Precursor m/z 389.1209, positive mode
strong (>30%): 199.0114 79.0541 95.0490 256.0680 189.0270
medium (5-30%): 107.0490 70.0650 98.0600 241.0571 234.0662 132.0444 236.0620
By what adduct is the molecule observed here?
[M+H]+
What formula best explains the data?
C19H15F3N4O2
Which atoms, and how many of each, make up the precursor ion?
C19H16F3N4O2+
RDBE:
13
Notes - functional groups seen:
amide, lactam, nitrile, benzene ring, pyridine, trifluoromethyl
Can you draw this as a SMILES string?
N#Cc1cc(C(=O)Nc2cccc(CN3CCCC3=O)c2)cnc1C(F)(F)F
MS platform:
Orbitrap ID-X
Which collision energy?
NCE 60
